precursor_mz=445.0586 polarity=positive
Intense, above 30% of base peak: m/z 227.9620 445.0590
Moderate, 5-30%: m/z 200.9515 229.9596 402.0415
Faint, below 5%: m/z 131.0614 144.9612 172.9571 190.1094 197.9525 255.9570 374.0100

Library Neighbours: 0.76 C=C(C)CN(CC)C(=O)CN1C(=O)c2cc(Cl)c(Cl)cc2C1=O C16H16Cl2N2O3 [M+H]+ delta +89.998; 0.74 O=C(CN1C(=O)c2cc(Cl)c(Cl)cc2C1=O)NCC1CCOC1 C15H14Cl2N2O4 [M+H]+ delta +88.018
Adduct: [M+H]+
Candidate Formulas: C19H14Cl2N6O3 (+2.0 ppm), C13H8F4N10O2S (+5.6 ppm), C20H9FN8O2S (-9.0 ppm); 391 CHNOPSFCl formulas within 10 ppm
Formula: C19H14Cl2N6O3
Precursor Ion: C19H15Cl2N6O3+
Smiles: CCn1nnnc1-c1cccc(NC(=O)CN2C(=O)c3cc(Cl)c(Cl)cc3C2=O)c1
Instrument: Bruker timsTOF Pro 2
Collision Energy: stepped 20/40/60 eV
Ccs: 209.1
